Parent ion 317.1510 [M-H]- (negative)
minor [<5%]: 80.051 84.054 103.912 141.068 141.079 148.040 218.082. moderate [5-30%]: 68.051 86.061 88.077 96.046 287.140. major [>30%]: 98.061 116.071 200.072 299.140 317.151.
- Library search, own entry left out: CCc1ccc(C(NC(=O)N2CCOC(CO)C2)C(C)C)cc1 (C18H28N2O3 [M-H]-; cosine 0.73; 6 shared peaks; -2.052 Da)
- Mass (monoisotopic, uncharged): 318.1580
- What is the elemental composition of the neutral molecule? C17H22N2O4
- Groups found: alcohol; urea; benzene ring; morpholine; furan
- Deduced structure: Cc1oc2ccccc2c1CCNC(=O)N1CCOCC1CO
- MS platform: Bruker timsTOF Pro 2
- CE: 20/40/60 eV combined
- Collision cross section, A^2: 180.1
